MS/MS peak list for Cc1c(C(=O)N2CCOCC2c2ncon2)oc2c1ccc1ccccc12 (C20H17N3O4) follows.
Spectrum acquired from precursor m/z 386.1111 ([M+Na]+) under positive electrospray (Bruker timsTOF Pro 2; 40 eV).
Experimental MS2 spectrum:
98.0951 5
112.0743 8
126.0925 6
145.1001 7
153.0710 8
164.0696 8
209.0595 100
210.0673 5
210.0716 4
211.0688 10
Collision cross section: 196.9
